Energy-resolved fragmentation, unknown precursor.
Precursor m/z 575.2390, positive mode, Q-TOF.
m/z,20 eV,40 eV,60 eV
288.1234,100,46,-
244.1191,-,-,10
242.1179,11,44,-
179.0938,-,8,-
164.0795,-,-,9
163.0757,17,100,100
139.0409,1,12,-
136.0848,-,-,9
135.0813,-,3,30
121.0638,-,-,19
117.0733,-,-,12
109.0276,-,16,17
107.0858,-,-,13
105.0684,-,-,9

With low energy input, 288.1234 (C16H18NO4+) is the prominent product ion; with high energy input, 163.0757 (C10H11O2+) is.
ADDUCT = [2M+H]+
FRAGMENTS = 288.1234 C16H18NO4+, 242.1179 C15H16NO2+, 163.0757 C10H11O2+, 135.0813 C9H11O+, 121.0638 C8H9O+, 109.0276 C6H5O2+, 107.0858 C8H11+
FORMULA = C16H17NO4
SMILES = Cc1ccc(C(=O)NC(C(=O)O)c2ccc(C)c(C)c2)o1
